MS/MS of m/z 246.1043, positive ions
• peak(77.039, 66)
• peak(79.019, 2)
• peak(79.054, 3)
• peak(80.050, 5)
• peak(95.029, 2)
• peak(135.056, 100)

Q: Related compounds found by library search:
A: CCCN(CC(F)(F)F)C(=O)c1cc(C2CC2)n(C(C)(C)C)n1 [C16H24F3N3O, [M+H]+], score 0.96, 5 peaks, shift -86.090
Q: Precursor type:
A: [M+H]+
Q: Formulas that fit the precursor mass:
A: C10H13F2N3O2 (-2.3 ppm), C13H12FN3O (+2.4 ppm), C6H9F2N9 (+8.7 ppm), C8H15N5O2S (+9.7 ppm); 14 CHNOPSFCl formulas within 10 ppm
Q: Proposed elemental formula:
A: C13H12FN3O
Q: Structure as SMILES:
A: c1(NC(=O)c2cc(C3CC3)[nH]n2)cccc(F)c1
Q: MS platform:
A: Bruker timsTOF Pro 2
Q: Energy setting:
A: 40 eV
Q: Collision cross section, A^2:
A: 156.1
